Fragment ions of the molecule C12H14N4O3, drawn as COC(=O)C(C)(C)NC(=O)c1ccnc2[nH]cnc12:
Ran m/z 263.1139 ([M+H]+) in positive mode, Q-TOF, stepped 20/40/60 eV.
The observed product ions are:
#mass	Int. [%]	Ion
73.066	3	C4H9O+
91.029	13
118.040	85	C6H4N3+
134.072	9
136.051	2
145.051	27	C7H5N4+
146.036	63	C7H4N3O+
164.046	3
175.098	20	C9H11N4+
203.093	100	C10H11N4O+
263.114	46	C12H15N4O3+
CCS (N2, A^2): 161.2
